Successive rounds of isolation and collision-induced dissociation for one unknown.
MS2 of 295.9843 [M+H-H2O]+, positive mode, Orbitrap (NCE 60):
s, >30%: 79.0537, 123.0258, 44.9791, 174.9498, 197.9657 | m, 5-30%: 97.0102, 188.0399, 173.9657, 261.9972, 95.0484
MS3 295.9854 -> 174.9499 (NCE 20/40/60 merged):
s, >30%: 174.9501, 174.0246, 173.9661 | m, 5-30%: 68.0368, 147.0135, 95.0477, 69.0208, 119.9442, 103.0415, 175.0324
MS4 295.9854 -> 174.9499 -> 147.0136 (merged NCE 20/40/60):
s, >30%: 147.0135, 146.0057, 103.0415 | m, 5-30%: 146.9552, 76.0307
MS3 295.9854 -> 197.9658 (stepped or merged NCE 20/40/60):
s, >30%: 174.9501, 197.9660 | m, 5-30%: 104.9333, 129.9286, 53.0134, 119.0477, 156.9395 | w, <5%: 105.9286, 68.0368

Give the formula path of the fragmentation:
C11H11BrN3S+ -(C5H6S)-> C6H5BrN3+
- Give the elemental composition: C11H12BrN3OS
- Tentative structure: CC(O)(CNc1ncc(Br)cn1)c1cccs1
